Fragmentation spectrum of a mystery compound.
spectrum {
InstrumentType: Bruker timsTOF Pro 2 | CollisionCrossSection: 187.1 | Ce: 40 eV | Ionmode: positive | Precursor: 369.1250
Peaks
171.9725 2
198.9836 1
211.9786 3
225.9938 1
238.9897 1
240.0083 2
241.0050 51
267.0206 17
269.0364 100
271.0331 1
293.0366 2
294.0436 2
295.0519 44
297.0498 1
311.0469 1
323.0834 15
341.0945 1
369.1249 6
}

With [M+H]+ as the ion type, we get M = 369.1250 - 1.0073 = 368.1177.
Mass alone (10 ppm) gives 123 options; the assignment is C17H22Cl2N4O, error +1.8 ppm, RDBE 8.
Working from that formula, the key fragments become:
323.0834 C15H17Cl2N4+, loss of ethanol (C2H6O)
295.0519 C13H13Cl2N4+, loss of C4H10O
269.0364 C11H11Cl2N4+, loss of C6H12O
267.0206 C11H9Cl2N4+, loss of C6H14O
241.0050 C9H7Cl2N4+, loss of C8H16O
Thus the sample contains 1-[5-(2,4-dichlorophenyl)-4-ethyl-4H-1,2,4-triazol-3-yl]-4-ethoxypiperidine (C17H22Cl2N4O), drawn as c1(-c2nnc(N3CCC(OCC)CC3)n2CC)ccc(Cl)cc1Cl.
